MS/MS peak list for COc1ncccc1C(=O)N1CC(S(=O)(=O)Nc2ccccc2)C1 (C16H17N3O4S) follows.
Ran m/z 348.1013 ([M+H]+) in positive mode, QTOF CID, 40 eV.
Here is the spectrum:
tall, > 30 %:
136.0400
medium, 5–30 %:
78.0347,80.0502,122.0244
short, ≤ 5 %:
108.0456,106.0292,177.0667,132.0813
Collision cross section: 178.5
